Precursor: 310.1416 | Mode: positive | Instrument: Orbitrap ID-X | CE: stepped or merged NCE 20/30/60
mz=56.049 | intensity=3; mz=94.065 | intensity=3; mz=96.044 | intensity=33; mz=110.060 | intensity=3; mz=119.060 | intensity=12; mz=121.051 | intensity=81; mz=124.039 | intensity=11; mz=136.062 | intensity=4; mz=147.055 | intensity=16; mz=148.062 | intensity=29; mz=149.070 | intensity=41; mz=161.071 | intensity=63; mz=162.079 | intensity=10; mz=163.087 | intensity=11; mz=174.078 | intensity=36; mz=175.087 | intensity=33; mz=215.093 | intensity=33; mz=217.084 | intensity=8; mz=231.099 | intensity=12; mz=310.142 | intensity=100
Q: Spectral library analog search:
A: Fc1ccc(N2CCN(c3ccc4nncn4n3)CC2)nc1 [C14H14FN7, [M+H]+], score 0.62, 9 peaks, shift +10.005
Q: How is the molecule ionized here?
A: [M+H]+
Q: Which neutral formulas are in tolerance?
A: C12H24FN3OS2 (-0.5 ppm), C15H15N7O (+1.7 ppm), C12H16FN7O2 (-2.0 ppm), C14H20ClN5O (-4.3 ppm); 17 CHNOPSFCl formulas within 5 ppm
Q: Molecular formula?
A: C15H15N7O
Q: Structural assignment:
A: CN(C(=O)c1ccccn1)C1CN(c2ccc3nncn3n2)C1
